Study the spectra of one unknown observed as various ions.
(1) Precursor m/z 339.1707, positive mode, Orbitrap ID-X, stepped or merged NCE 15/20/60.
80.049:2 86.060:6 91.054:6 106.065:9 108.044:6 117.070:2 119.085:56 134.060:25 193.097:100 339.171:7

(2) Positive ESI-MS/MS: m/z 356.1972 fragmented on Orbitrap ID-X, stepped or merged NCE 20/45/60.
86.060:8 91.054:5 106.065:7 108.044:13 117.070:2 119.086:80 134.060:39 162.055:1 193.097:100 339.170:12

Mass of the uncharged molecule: 338.1634 from 339.1707 as [M+H]+; 338.1634 from 356.1972 as [M+NH4]+.
1. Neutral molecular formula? C20H22N2O3
2. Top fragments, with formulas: from the [M+H]+ precursor, 193.097 C10H13N2O2+, 134.060 C8H8NO+, 119.085 C9H11+, 106.065 C7H8N+, 91.054 C7H7+
3. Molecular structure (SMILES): CNC(=O)C1CN(C(=O)Cc2cc(C)ccc2C)c2ccccc2O1
